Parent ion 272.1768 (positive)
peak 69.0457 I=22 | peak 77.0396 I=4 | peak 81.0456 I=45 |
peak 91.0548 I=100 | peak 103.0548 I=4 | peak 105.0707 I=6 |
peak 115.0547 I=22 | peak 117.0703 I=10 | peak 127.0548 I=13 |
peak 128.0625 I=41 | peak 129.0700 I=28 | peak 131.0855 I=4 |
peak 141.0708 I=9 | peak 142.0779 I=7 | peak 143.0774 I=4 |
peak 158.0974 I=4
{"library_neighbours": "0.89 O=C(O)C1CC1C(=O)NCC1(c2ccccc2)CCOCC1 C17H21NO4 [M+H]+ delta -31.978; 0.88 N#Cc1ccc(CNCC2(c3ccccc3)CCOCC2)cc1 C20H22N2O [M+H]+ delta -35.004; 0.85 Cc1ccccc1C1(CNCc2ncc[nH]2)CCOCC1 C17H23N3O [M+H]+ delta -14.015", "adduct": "[M+H]+", "neutral_mass": "271.1685", "formula": "C16H21N3O", "rdbe": "8", "smiles": "c1ccc(C2(CNCc3ncc[nH]3)CCOCC2)cc1", "instrument": "Bruker timsTOF Pro 2", "collision_energy": "60 eV", "ccs": "163.8"}
